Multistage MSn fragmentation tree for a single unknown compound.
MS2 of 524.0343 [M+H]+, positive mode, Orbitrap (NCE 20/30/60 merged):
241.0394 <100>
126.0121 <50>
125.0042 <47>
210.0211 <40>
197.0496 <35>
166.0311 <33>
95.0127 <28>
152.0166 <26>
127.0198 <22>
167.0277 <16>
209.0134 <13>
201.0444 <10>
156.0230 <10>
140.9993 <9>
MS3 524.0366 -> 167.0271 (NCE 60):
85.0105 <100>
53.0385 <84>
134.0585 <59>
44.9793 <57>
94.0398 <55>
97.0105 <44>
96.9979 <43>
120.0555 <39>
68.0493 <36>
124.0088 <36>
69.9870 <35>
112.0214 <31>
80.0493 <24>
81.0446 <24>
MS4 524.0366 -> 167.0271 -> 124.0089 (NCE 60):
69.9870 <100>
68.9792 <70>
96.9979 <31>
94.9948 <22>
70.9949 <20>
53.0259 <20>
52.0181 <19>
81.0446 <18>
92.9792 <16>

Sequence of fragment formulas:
C19H18N5O7S3+ -(C12H11N3O6S2)-> C7H7N2OS+ -(C2H3O)-> C5H4N2S+
Question: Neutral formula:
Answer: C19H17N5O7S3
Question: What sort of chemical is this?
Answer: Organoheterocyclic compounds > Lactams > Beta lactams
Question: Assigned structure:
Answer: S(CC1=C(C(=O)O)N2C(=O)C(NC(=O)C(=NOC)c3csc(N)n3)C2SC1)C(=O)c1ccco1
Question: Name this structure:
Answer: Ceftiofur
